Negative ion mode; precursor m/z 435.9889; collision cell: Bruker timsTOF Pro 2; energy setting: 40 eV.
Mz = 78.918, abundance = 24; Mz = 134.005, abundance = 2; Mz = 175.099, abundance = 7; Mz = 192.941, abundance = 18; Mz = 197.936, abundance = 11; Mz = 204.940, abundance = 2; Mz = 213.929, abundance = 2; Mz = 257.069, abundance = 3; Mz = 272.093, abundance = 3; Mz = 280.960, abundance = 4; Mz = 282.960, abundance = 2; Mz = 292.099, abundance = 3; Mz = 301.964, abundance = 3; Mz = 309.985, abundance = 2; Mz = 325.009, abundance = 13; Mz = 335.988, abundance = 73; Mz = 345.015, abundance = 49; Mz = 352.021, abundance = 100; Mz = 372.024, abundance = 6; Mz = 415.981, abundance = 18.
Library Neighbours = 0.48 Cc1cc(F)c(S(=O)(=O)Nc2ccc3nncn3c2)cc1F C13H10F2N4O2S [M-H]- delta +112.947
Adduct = [M-H]-
Formula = C16H13BrFN5O2S
Fragments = 415.981 C16H11BrN5O2S-, 197.936 C7H2BrFN-, 78.918 Br-
Neutral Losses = FH (hydrogen fluoride) to 415.981
Groups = nitrile; sulfonamide; benzene ring; pyridine; aryl fluoride; aryl bromide
Smiles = CC(C)c1nnc2ccc(NS(=O)(=O)c3cc(Br)c(C#N)cc3F)cn12
